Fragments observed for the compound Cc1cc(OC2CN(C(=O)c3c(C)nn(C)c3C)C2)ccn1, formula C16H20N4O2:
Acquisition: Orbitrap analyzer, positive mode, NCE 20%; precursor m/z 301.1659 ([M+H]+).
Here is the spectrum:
Product m/z: 301.1661 246.1240 192.1131 137.0706
Abundance: 8 14 25 100
label: [C16H21N4O2+] - [C10H14N3O+] [C7H9N2O+]
